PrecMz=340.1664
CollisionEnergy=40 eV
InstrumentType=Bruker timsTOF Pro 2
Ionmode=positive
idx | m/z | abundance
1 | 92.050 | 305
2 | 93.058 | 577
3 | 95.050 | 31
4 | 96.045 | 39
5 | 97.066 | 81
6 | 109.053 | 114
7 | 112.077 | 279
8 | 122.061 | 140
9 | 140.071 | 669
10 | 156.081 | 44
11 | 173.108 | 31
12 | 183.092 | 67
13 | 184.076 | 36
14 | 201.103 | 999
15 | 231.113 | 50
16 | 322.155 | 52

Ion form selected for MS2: [M+H]+. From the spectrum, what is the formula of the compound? C19H21N3O3. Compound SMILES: O=C(CCC1CCC(=O)N1)Nc1cccc(OCc2ccccn2)c1.
